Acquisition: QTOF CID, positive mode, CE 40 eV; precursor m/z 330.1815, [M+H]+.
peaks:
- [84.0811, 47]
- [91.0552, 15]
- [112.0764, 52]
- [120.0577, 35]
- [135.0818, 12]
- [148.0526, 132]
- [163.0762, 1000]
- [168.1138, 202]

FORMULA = C18H23N3O3
SMILES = Cc1noc(C2CCN(C(=O)c3ccc(C(C)C)cc3O)CC2)n1
